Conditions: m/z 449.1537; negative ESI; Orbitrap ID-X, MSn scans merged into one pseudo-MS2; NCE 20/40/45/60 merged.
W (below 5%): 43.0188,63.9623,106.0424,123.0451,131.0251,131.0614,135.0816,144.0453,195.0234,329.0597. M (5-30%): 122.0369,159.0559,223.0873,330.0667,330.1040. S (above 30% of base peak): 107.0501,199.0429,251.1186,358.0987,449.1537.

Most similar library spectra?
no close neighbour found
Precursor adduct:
[M-H]-
Formula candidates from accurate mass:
C25H26N2O4S (-0.8 ppm), C18H28F6N2S2 (+2.6 ppm), C14H27F4N6O2PS (+4.4 ppm); 130 CHNOPSFCl formulas within 5 ppm
Molecular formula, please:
C25H26N2O4S
Assign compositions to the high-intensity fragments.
358.0987 C18H18N2O4S-, 330.1040 C17H18N2O3S-, 251.1186 C16H15N2O-, 199.0429 C9H11O3S-, 107.0501 C7H7O-
Which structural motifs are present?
lactam, aniline nitrogen, sulfonamide, benzene ring
Top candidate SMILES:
CCOc1ccc(C)cc1S(=O)(=O)Nc1ccc2c(c1)CCC(=O)N2Cc1ccccc1
